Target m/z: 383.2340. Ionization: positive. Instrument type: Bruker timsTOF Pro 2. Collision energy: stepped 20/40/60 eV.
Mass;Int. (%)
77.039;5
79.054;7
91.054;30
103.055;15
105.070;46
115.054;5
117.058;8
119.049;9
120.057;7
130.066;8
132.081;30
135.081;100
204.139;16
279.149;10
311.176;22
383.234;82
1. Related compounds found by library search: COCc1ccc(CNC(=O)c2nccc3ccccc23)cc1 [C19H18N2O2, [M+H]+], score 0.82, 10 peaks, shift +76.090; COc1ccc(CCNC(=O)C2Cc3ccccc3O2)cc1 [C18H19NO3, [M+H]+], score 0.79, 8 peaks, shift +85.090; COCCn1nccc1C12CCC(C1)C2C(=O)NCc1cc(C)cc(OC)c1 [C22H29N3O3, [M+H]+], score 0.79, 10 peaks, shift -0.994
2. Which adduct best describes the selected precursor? [M+H]+
3. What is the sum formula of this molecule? C23H30N2O3
4. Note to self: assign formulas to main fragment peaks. 311.176 C19H23N2O2+; 279.149 C18H19N2O+; 204.139 C13H18NO+; 135.081 C9H11O+; 132.081 C9H10N+; 105.070 C8H9+; 103.055 C8H7+; 91.054 C7H7+
5. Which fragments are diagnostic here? 91.054 = benzyl/tropylium
6. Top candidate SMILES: COCc1ccc(CNC(=O)CN2CC(c3ccccc3)OCC2(C)C)cc1
